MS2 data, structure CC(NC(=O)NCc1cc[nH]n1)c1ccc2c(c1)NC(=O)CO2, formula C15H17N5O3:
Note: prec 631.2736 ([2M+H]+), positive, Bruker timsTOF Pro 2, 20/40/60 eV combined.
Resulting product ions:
316.141;75
176.071;100
148.077;2
141.078;31
124.052;2
98.071;46
81.045;23
Collision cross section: 219.8
